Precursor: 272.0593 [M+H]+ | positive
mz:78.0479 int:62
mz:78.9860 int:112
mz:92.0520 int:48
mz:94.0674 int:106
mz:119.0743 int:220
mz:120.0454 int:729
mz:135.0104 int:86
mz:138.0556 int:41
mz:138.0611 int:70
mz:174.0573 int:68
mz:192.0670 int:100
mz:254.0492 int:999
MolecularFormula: C11H13NO5S
What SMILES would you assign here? CC(C(=O)Nc1cccc(C(=O)O)c1)S(C)(=O)=O
Instrument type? Bruker timsTOF Pro 2
Collision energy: 20/40/60 eV combined
